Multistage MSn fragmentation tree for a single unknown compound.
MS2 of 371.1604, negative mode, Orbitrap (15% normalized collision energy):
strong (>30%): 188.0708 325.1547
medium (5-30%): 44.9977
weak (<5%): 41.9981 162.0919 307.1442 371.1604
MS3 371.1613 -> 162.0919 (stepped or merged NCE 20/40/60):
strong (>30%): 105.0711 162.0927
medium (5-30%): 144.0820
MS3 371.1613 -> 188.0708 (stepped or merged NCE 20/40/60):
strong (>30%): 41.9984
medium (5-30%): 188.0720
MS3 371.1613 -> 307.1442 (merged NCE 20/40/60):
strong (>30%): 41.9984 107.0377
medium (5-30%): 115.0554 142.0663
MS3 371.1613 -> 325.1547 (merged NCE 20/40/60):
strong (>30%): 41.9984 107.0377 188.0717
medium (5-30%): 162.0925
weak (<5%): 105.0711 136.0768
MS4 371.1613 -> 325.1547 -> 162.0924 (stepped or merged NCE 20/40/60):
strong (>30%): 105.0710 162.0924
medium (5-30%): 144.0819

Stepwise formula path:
C20H23N2O5- -(C10H11NO4)-> C10H12NO-
C20H23N2O5- -(C9H13NO3)-> C11H10NO2-
C20H23N2O5- -(CH4O3)-> C19H19N2O2-
C20H23N2O5- -(CH2O2)-> C19H21N2O3- -(C9H9NO2)-> C10H12NO-
ADDUCT	[M+HCOO]-
FORMULA	C19H22N2O3
SMILES	c1ccc2c(c1)CC(O)(CNC(=O)Nc1ccc(OCC)cc1)C2
